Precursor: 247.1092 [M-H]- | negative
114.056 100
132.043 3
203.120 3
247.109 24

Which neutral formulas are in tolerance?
C13H16N2O3 (+1.5 ppm), C10H17FN2O4 (-3.1 ppm), C11H21O4P (-5.1 ppm), C7H17N6O2P (+5.7 ppm), C12H21ClO3 (-5.8 ppm); 11 CHNOPSFCl formulas within 10 ppm
Deduce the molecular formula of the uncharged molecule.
C13H16N2O3
Exercise: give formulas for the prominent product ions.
114.056 C5H8NO2-
Annotated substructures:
carboxylic acid, amide, pyridine, pyrrolidine
SMILES:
O=C(O)C1CCCN1C(=O)CCc1ccccn1
MS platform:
Bruker timsTOF Pro 2
Energy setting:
20 eV
CCS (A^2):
158.9
